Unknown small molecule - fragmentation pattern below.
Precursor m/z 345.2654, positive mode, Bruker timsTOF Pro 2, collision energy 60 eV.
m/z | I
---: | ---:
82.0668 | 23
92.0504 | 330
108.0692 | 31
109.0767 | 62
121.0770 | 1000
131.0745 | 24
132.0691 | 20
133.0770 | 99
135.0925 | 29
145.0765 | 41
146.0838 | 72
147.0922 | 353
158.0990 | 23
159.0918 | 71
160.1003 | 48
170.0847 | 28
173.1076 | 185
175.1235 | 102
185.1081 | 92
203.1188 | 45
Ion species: [M+H]+. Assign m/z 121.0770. C7H9N2+. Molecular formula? C20H32N4O. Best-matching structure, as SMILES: CCN(CC)C1CCN(C(=O)C2CCN(c3ccc(C)cn3)CC2)C1.
